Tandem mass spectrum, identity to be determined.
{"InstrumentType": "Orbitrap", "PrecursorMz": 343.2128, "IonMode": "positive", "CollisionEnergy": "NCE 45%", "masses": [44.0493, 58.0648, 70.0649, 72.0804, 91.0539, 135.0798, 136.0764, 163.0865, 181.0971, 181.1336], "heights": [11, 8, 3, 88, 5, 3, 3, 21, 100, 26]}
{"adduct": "[M+H]+", "neutral_mass": "342.2056", "precursor_ion": "C19H27N4O2+", "formula": "C19H26N4O2", "groups": "aniline nitrogen; carbamate; benzene ring; pyrazole", "smiles": "CC(C)(C)OC(=O)N1CCCN(c2[nH]ncc2-c2ccccc2)CC1"}
